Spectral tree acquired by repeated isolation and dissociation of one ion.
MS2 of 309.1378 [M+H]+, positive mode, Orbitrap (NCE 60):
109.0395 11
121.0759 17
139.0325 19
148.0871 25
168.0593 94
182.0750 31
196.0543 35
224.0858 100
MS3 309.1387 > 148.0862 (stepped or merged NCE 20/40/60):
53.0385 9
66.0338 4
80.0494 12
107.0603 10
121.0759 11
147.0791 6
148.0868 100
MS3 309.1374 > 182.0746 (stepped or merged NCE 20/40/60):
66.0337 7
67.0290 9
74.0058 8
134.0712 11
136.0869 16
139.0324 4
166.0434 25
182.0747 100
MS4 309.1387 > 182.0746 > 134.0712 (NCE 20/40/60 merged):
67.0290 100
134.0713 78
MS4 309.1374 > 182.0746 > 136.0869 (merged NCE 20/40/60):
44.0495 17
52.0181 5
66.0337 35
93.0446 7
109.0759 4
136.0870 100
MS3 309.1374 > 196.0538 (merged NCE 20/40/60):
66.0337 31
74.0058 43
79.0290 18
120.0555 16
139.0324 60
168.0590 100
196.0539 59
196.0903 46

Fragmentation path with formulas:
C14H21N4O2S+ -(C6H11NO2S)-> C8H10N3+
C14H21N4O2S+ -(C6H9NO2)-> C8H12N3S+ -(CH4S)-> C7H8N3+
C14H21N4O2S+ -(C6H9NO2)-> C8H12N3S+ -(CH2S)-> C7H10N3+
C14H21N4O2S+ -(C6H11NO)-> C8H10N3OS+
Composition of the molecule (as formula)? C14H20N4O2S. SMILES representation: CSc1nc(C)cc(N2CCOC(C(=O)NC3CC3)C2)n1. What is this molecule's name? N-cyclopropyl-4-[6-methyl-2-(methylsulfanyl)pyrimidin-4-yl]morpholine-2-carboxamide.
